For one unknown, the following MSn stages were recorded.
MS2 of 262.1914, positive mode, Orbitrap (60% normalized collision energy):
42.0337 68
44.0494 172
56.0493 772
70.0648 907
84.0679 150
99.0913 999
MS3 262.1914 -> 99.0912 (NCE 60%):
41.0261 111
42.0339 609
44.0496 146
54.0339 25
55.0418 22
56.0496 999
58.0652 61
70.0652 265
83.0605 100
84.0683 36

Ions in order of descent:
C15H24N3O+ -(C10H13NO)-> C5H11N2+
Give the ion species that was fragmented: [M+H]+
Composition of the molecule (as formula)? C15H23N3O
Compound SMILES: c1(C)cc(C)cc(C)c1NC(=O)CN1CCNCC1
